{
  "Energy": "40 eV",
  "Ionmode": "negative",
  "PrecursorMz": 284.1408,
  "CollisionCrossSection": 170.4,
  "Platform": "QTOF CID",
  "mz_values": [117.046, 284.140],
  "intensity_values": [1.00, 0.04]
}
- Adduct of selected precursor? [M-H]-
- Candidate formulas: C9H19N9S (-1.2 ppm), C16H19N3O2 (+1.2 ppm), C11H22F3N3S (-2.0 ppm), C11H25FNO4P (-8.6 ppm); 22 CHNOPSFCl formulas within 10 ppm
- Formula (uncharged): C16H19N3O2
- Anyone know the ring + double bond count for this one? 9
- What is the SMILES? C1(NC(=O)c2nc3ccccc3[nH]2)C2CCC(C2)C1CO
